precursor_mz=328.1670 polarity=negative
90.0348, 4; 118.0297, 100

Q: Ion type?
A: [M-H]-
Q: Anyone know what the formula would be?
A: C18H23N3O3
Q: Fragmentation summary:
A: 118.0297 C7H4NO-; 90.0348 C6H4N-
Q: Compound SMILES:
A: CCCC(=O)N1CCC(C(=O)NCc2noc3ccccc23)CC1
Q: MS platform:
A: Bruker timsTOF Pro 2
Q: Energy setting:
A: stepped 20/40/60 eV
Q: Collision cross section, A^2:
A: 197.0
